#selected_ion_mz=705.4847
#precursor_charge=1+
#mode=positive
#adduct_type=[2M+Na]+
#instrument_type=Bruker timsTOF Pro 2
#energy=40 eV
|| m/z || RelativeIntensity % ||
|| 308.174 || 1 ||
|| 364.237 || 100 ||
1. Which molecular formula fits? C21H31N3O
2. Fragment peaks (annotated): 364.237 C21H31N3NaO+
3. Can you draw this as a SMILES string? c1ccc(C)c(NC(=O)c2cc(C(C)C)n(C(C)(C)C)n2)c1C(C)C
